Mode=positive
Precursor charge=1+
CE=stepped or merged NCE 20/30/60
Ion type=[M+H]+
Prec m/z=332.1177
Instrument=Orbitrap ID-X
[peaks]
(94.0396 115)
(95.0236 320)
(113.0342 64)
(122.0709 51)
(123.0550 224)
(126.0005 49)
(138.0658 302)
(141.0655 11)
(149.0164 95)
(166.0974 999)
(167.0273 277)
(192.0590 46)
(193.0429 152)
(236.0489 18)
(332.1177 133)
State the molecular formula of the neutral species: C15H17N5O2S
SMILES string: CCn1nccc1C(=O)NCCn1c(C)nc2sccc2c1=O
